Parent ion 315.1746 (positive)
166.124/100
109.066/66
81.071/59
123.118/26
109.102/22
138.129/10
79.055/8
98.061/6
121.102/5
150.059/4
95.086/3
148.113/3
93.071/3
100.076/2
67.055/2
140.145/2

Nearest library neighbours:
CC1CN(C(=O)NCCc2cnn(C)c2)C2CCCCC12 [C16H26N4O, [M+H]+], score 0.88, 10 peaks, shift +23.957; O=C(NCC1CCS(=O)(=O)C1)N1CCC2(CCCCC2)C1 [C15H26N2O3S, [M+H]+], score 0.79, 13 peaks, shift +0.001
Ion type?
[M+H]+
Formulas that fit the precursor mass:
C15H26N2O3S (+2.9 ppm), C10H27ClN6OS (+5.6 ppm), C12H24F2N2O5 (+6.4 ppm); 32 CHNOPSFCl formulas within 10 ppm
Molecular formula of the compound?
C15H26N2O3S
Which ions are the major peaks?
166.124 C10H16NO+; 123.118 C9H15+; 109.102 C8H13+; 109.066 C7H9O+; 81.071 C6H9+
Canonical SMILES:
C1(C)CN(C(=O)NCC2CCCS2(=O)=O)C2CCCCC12
Instrument:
Bruker timsTOF Pro 2
Which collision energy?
40 eV
CCS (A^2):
173.4
